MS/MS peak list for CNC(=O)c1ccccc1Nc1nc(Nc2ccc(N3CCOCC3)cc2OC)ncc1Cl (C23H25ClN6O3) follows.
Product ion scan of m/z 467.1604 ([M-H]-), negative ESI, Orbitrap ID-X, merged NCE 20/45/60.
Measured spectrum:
**+++ (>30%)** 467.1602 [C23H24ClN6O3-]
**++ (5-30%)** 217.0848 / 259.0382 / 415.1512 [C22H19N6O3-] / 451.1280 [C22H20ClN6O3-] / 452.1357 [C22H21ClN6O3-]
**+ (<5%)** 145.0402 / 146.9607 / 223.0616 [C12H7N4O-] / 232.1079 / 394.1072 [C20H17ClN5O2-] / 399.1561 [C22H19N6O2-] / 420.0847 [C21H15ClN5O3-]
